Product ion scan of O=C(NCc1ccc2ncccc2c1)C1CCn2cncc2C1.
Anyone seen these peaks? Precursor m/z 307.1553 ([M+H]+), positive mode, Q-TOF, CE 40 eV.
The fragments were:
#MZ,Relative intensity
307.1540,100
226.1271,3
189.1029,5
159.0931,38
143.0593,30
142.0656,89
121.0769,87
115.0534,24
104.0478,19
94.0642,21
81.0474,19
Ion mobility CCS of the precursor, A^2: 186.4
